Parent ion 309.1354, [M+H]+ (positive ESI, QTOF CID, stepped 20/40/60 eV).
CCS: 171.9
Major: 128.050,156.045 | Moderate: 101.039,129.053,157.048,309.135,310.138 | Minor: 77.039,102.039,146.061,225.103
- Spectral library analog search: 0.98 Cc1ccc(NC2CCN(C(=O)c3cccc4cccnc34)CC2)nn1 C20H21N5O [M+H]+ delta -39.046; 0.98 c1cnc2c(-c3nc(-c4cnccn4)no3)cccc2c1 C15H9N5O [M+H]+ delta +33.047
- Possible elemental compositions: C17H16N4O2 (+2.6 ppm), C15H21N2O3P (-2.8 ppm), C9H20F4N4OS (-4.1 ppm), C12H17ClN8 (+5.4 ppm), C14H26ClO3P (-8.7 ppm); 36 CHNOPSFCl formulas within 10 ppm
- Elemental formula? C17H16N4O2
- Annotate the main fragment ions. 156.045 C10H6NO+, 128.050 C9H6N+, 77.039 C6H5+
- Anyone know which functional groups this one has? amide; benzene ring; pyridine; pyrrolidine
- Putative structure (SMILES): Cc1nc(C2CCCN2C(=O)c2cncc3ccccc23)no1
